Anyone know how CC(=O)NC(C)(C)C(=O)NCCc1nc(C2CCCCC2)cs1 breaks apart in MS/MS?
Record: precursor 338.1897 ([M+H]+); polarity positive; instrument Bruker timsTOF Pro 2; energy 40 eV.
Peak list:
100.076 22 C5H10NO+
128.071 3 C6H10NO2+
182.100 58 C10H16NS+
184.098 4
194.101 100 C11H16NS+
196.097 6
211.127 28 C11H19N2S+
213.122 2
251.158 4 C14H23N2S+
